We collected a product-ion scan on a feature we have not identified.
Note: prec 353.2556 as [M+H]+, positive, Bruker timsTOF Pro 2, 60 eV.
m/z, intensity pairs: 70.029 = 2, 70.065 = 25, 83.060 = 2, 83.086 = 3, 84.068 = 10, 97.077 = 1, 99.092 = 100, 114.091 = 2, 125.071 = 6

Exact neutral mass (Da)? 352.2474. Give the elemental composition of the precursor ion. C18H33N4O3+. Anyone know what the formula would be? C18H32N4O3. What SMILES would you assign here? CC1CN(C(=O)CN2CCN(C(=O)NC3CCCCC3)CC2)CCO1.
